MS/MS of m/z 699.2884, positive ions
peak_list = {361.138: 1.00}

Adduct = [2M+Na]+
Formula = C17H18N6O2
Instrument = Bruker timsTOF Pro 2
Collision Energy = 20 eV
Ccs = 247.3
